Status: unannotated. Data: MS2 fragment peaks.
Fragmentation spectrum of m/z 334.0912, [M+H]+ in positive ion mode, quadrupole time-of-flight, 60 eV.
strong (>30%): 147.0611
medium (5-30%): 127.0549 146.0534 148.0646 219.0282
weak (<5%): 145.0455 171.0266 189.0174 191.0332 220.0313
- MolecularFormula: C17H16FNO3S
- Give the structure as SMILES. Cc1cc(C(=O)N2CCC(C(=O)O)C2)sc1-c1ccc(F)cc1
